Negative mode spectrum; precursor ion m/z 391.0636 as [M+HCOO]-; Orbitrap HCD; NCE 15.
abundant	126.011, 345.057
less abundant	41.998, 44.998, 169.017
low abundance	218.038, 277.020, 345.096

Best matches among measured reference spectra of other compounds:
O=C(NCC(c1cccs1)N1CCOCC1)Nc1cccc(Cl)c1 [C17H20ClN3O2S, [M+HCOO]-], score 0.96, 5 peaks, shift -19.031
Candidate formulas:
C16H15ClN4OS (-0.3 ppm), C14H19O6PS (+4.0 ppm), C11H10ClF3N8 (-4.4 ppm), C14H14N6OS2 (-4.8 ppm); 59 CHNOPSFCl formulas within 5 ppm
Proposed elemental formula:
C16H15ClN4OS
Calculated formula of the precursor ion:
C17H16ClN4O3S-
Which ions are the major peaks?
345.057 C16H14ClN4OS-, 277.020 C13H10ClN2OS-, 41.998 CNO-
Which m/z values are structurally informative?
41.998 = cyanate
Unsaturation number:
11
Q: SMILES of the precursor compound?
O=C(NCC(c1ccsc1)n1cccn1)Nc1ccccc1Cl
